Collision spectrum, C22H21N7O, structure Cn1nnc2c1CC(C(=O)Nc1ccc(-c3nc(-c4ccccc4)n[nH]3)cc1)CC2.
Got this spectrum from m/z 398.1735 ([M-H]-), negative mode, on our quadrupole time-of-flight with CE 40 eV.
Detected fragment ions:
x <- c(233.096, 234.091, 246.105, 261.078, 271.100, 289.110, 354.136, 370.167, 398.172)
RelativeIntensity <- c(3, 72, 4, 100, 3, 22, 2, 21, 9)
annotation <- c(NA, NA, NA, "C15H9N4O-", "C17H11N4-", "C17H13N4O-", NA, NA, "C22H20N7O-")
Collision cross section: 232.2
